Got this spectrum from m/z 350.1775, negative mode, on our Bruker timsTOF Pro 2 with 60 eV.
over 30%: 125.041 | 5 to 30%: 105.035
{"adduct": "[M-H]-", "candidate_formulas": "C19H26FNO4 (+0.5 ppm), C14H27ClFN5O2 (+3.0 ppm), C15H30FN3OS2 (+9.5 ppm); 36 CHNOPSFCl formulas within 10 ppm", "formula": "C19H26FNO4", "fragments": "125.041 C7H6FO-; 105.035 C7H5O-", "rdbe": "7", "smiles": "CCOC1CC(NC(=O)COc2cc(C)ccc2F)C12CCOCC2", "name": "N-[(1R,3R)-3-ethoxy-7-oxaspiro[3.5]nonan-1-yl]-2-(2-fluoro-5-methylphenoxy)acetamide"}
